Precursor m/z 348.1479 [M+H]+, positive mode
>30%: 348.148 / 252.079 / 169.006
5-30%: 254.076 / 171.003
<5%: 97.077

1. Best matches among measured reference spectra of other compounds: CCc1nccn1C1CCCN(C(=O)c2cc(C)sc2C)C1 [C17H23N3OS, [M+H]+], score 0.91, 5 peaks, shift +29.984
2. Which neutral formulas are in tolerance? C18H22ClN3O2 (+1.6 ppm), C14H15F2N9 (-3.5 ppm), C12H24ClF2N3O4 (-4.9 ppm); 64 CHNOPSFCl formulas within 10 ppm
3. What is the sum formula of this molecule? C18H22ClN3O2
4. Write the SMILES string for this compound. CCc1nccn1C1CCCN(C(=O)c2cc(Cl)ccc2OC)C1
5. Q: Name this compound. 1-(5-chloro-2-methoxybenzoyl)-3-(2-ethyl-1H-imidazol-1-yl)piperidine
6. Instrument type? Bruker timsTOF Pro 2
7. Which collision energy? 20 eV
8. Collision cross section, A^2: 183.7
